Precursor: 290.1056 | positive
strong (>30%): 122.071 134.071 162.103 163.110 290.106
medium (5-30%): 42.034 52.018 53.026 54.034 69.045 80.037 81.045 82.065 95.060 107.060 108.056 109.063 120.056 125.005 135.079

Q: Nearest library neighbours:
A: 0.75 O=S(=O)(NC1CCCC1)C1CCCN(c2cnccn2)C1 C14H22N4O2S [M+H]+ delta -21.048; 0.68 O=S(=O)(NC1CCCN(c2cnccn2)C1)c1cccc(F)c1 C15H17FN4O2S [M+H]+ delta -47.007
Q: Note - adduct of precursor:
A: [M+H]+
Q: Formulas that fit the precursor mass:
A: C12H19NO5S (-0.2 ppm), C15H16ClN3O (+0.5 ppm), C7H20ClN5O3S (+2.7 ppm), C13H12FN5O2 (+2.8 ppm), C10H16ClF4N3 (+5.0 ppm); 16 CHNOPSFCl formulas within 5 ppm
Q: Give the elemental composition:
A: C15H16ClN3O
Q: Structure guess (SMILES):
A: Clc1ccccc1OC1CCN(c2cnccn2)CC1
Q: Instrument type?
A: Orbitrap ID-X, MSn scans merged into one pseudo-MS2
Q: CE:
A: merged NCE 20/40/45/60
